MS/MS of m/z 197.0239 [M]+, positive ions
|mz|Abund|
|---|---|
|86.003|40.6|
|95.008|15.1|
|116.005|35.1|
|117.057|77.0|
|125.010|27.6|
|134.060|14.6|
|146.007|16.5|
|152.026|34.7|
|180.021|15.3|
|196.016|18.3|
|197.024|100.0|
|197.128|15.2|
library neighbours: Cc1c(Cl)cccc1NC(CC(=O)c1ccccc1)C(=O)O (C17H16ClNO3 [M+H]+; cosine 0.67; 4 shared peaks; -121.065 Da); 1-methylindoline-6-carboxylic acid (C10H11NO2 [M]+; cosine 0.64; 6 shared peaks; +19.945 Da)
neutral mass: 197.0244
candidate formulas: C9H8ClNO2 (+0.5 ppm), C7H4FN3O3 (+4.0 ppm), C5H9FNO4P (-4.4 ppm), C4H9Cl2N5 (+4.8 ppm); 5 CHNOPSFCl formulas within 5 ppm
formula: C9H8ClNO2
fragments: 196.016 C9H7ClNO2+, 152.026 C8H7ClN+, 117.057 C8H7N+
rdbe: 6
smiles: O=C(O)c1cc2c(cc1Cl)NCC2
instrument: Orbitrap ID-X
collision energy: stepped or merged NCE 20/45/60
